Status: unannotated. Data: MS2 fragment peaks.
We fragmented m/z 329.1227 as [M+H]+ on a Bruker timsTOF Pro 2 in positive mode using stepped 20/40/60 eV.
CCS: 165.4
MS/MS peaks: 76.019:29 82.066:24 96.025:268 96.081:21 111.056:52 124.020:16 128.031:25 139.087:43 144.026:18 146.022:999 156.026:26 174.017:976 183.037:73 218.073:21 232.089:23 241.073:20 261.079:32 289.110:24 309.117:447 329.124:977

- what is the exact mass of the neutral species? 328.1147
- Ion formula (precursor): C14H16F3N4O2+
- What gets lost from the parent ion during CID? FH (hydrogen fluoride) to 309.117
- What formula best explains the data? C14H15F3N4O2
- Substructure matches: amide; urea; pyridine; piperidine; trifluoromethyl
- Structure, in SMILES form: CN1C(=O)NC2CN(C(=O)c3cccnc3C(F)(F)F)CCC21
